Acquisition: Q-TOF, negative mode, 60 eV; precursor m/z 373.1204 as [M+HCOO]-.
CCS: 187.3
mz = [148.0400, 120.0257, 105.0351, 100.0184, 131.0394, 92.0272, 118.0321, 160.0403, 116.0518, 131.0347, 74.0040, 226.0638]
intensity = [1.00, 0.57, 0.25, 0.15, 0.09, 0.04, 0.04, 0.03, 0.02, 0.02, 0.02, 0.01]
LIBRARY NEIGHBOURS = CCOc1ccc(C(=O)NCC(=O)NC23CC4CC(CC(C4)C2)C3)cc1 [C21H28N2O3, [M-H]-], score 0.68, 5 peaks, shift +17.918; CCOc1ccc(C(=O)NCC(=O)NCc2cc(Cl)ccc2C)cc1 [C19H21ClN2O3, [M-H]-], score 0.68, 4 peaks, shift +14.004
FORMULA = C18H17FN2O3
SMILES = CC(O)CNC(=O)c1cccc(OCc2ccc(C#N)c(F)c2)c1
NAME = 3-[(4-cyano-3-fluorophenyl)methoxy]-N-(2-hydroxypropyl)benzamide
